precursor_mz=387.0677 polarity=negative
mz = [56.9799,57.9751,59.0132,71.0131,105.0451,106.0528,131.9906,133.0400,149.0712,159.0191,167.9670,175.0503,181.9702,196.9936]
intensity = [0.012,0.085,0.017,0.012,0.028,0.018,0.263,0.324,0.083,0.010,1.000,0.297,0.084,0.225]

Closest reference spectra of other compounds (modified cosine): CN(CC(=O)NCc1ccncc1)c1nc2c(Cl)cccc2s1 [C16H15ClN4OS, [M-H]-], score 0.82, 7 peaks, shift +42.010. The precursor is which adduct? [M-H]-. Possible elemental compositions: C23H13FO5 (+0.7 ppm), C14H7F3N10O (-1.7 ppm), C24H9FN4O (-2.7 ppm), C18H17ClN4O2S (-2.8 ppm), C11H16F4N6OS2 (-3.4 ppm); 100 CHNOPSFCl formulas within 5 ppm. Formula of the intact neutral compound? C18H17ClN4O2S. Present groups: amide; benzene ring; thiazole; aryl chloride. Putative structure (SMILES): CC(=O)Nc1ccc(NC(=O)CN(C)c2nc3c(Cl)cccc3s2)cc1. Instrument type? Orbitrap ID-X. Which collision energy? NCE 60.
